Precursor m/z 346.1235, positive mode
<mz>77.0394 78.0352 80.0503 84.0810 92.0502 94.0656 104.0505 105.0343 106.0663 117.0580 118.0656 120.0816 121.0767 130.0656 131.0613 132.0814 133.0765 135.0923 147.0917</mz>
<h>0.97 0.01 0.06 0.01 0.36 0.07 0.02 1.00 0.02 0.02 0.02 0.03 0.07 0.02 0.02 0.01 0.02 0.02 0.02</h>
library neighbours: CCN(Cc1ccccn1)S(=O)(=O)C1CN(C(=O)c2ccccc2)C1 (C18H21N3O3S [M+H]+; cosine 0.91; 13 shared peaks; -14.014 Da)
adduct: [M+H]+
formula: C17H19N3O3S
precursor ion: C17H20N3O3S+
fragments: 105.0343 C7H5O+; 92.0502 C6H6N+; 77.0394 C6H5+
diagnostic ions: 105.0343 = benzoyl, 77.0394 = phenyl
groups: amide; sulfonamide; benzene ring; pyridine
smiles: CN(Cc1ccccn1)S(=O)(=O)C1CN(C(=O)c2ccccc2)C1
instrument: Bruker timsTOF Pro 2
collision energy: 60 eV
